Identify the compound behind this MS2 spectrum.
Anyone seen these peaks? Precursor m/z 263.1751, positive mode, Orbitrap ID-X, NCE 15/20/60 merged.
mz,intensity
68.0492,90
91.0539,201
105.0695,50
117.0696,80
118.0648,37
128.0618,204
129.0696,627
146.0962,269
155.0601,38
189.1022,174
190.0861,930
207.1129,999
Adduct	[M+H]+
Formula	C15H22N2O2
Smiles	CC(C)(C)OC(=O)N1CC(N)C(c2ccccc2)C1
